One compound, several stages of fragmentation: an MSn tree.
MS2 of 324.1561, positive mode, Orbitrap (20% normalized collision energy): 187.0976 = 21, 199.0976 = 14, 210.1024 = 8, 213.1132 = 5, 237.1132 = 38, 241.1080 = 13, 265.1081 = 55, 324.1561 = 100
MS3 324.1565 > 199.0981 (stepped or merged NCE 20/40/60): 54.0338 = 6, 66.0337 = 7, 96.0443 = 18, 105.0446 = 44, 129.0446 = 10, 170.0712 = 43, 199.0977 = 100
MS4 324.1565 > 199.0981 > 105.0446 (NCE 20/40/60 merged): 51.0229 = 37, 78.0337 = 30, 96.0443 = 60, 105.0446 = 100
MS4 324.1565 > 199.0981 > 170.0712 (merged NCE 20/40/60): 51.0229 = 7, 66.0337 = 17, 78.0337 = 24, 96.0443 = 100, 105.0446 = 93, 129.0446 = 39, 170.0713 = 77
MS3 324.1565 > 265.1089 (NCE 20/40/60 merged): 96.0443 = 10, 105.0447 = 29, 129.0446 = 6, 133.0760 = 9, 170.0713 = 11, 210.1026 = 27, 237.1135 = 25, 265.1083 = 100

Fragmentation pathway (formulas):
C16H18N7O+ -(C5H7N3O)-> C11H11N4+ -(C5H6N2)-> C6H5N2+
C16H18N7O+ -(C5H7N3O)-> C11H11N4+ -(CH3N)-> C10H8N3+
adduct: [M+H]+
formula: C16H17N7O
smiles: c1(C2(O)CN(c3cc(C)nc(-c4ccccn4)n3)C2)cnnn1C
